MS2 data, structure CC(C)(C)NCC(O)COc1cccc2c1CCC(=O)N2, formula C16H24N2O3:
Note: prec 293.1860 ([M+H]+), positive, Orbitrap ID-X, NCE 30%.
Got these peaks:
237.123 999 C12H17N2O3+
202.086 928 C12H12NO2+
74.060 765 C3H8NO+
164.071 269 C9H10NO2+
57.070 204 C4H9+
56.049 165 C3H6N+
190.086 162 C11H12NO2+
176.071 89 C10H10NO2+
174.091 51 C11H12NO+
293.186 25 C16H25N2O3+
160.076 21 C10H10NO+
